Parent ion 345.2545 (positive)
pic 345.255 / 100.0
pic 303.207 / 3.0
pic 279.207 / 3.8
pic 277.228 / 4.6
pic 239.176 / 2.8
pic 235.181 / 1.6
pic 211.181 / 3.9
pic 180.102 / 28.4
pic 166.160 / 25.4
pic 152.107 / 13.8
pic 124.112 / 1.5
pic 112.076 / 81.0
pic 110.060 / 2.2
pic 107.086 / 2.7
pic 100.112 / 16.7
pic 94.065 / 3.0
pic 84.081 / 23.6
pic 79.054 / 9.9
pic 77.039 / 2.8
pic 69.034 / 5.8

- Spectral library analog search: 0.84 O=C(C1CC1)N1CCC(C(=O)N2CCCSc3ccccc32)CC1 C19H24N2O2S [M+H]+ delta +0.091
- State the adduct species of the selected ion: [M+H]+
- Formula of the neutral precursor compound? C21H32N2O2
- Report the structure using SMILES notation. CC(C)N(CC1CC2C=CC1C2)C(=O)C1CCN(C(=O)C2CC2)CC1
- Instrument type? Bruker timsTOF Pro 2
- Collision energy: stepped 20/40/60 eV
- Collision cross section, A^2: 186.2
